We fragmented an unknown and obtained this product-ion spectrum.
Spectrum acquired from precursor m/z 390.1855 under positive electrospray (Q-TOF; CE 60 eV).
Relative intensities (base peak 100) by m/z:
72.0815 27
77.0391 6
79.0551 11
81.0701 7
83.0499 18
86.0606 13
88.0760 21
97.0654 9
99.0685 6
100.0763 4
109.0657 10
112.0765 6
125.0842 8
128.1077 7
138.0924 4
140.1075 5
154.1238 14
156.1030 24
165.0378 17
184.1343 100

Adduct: [M+H]+
Neutral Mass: 389.1773
Formula: C20H27N3O3S
Rdbe: 9
Smiles: c1c(-c2nnc(CN3CCOCC4(CCOCC4)C3)o2)sc2c1CCCC2
